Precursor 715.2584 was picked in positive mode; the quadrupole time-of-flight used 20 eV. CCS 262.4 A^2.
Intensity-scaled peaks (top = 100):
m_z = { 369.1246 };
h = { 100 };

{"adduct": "[2M+Na]+", "neutral_mass": "346.1351", "formula": "C18H22N2O3S", "precursor_ion": "C36H44N4NaO6S2+", "fragments": "369.1246 C18H22N2NaO3S+"}
